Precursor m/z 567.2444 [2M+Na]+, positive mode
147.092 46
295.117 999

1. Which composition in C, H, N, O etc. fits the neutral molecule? C14H16N4O2
2. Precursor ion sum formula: C28H32N8NaO4+
3. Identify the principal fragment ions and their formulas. 295.117 C14H16N4NaO2+; 147.092 C9H11N2+
4. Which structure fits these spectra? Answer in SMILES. Cc1cc(C(=O)NC(c2nccc(C)n2)C2CC2)no1
5. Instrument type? Bruker timsTOF Pro 2
6. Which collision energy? 20/40/60 eV combined
7. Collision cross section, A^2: 250.8
